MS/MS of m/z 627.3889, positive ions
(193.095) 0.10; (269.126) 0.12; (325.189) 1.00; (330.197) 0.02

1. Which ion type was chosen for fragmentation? [2M+Na]+
2. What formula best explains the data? C18H26N2O2
3. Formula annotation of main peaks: 325.189 C18H26N2NaO2+, 269.126 C14H18N2NaO2+, 193.095 C8H14N2NaO2+
4. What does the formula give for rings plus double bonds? 7
5. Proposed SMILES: CNC(=O)CCCCC(=O)N1CC(C)(C)C1c1ccccc1
6. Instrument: Bruker timsTOF Pro 2
7. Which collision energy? 60 eV
8. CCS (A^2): 252.2
